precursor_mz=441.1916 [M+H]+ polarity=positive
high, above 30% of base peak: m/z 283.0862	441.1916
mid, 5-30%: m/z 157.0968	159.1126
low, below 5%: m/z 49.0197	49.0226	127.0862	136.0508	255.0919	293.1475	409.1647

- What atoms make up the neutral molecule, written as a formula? C18H28N6O5S
- The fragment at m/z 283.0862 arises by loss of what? C7H14N2O2
- RDB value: 8
- Best-matching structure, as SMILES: COCCN1CCN(C(=O)Nc2ccc(N3CCN(S(C)(=O)=O)CC3)nc2)CC1=O
- Instrument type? Orbitrap ID-X
- Collision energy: NCE 20%
